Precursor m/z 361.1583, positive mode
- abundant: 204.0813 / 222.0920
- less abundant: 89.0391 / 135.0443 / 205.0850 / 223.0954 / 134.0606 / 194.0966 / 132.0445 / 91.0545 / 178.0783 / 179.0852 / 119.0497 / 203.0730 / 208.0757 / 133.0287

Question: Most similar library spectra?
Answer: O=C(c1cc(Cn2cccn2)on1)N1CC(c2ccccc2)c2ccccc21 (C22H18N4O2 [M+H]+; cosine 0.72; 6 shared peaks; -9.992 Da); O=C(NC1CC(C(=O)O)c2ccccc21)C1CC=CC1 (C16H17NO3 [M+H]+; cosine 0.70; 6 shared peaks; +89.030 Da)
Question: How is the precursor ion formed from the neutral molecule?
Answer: [M+H]+
Question: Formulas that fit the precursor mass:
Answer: C19H24N2O3S (+0.7 ppm), C9H22F2N8O3S (+1.8 ppm), C20H25O4P (+5.5 ppm); 84 CHNOPSFCl formulas within 10 ppm
Question: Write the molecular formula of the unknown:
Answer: C19H24N2O3S
Question: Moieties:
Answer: amide, sulfone, primary amine, benzene ring
Question: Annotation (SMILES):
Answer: CC(C)(C)S(=O)(=O)Cc1cccc(NC(=O)c2cccc(CN)c2)c1
Question: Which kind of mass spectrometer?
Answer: Bruker timsTOF Pro 2
Question: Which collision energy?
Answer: 60 eV
Question: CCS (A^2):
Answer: 154.7
